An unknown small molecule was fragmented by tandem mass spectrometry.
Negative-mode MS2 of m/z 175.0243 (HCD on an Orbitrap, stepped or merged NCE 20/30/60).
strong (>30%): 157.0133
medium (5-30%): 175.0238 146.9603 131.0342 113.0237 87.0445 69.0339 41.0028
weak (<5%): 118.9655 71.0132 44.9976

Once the [M-H]- adduct is accounted for, M = 175.0243 + 1.0073 = 176.0316 Da.
With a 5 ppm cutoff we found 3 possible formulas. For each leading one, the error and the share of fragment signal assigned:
C6H8O6 -2.9 ppm, 95%
C5H3F3N4 +3.4 ppm, 0%
C7H9FO2S +4.8 ppm, 34%
With C6H8O6, the peak at m/z 113.0237 becomes C5H5O3-; with C7H9FO2S it stays unassigned.
best_formula=C6H8O6 ppm_error=-2.9 rdbe=3
Breaking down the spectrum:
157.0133 C6H5O5-, loss of water (H2O)
131.0342 C5H7O4-, loss of carbon dioxide (CO2)
113.0237 C5H5O3-, loss of CH2O3
87.0445 C4H7O2-, loss of C2O4
71.0132 C3H3O2-, loss of C3H4O4
69.0339 C4H5O-, loss of C2H2O5
41.0028 C2HO-, loss of C4H6O5
It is Tricarballylic acid, C6H8O6; SMILES string O=C(O)CC(CC(=O)O)C(=O)O.
